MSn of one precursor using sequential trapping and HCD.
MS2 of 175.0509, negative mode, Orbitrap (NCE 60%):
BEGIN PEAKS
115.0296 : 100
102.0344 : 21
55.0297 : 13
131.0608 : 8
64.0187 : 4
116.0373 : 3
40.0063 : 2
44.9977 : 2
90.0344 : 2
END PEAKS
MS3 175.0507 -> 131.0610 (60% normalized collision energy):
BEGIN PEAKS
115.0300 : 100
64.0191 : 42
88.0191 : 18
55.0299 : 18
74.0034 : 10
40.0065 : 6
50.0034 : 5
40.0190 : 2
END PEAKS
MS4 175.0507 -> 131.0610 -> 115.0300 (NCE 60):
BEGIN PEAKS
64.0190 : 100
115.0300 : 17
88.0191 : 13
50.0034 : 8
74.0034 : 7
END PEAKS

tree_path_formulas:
C9H7N2O2- -(CO2)-> C8H7N2- -(CH4)-> C7H3N2-
ADDUCT: [M-H]-
FORMULA: C9H8N2O2
SMILES: Cn1nc2ccccc2c1C(=O)O
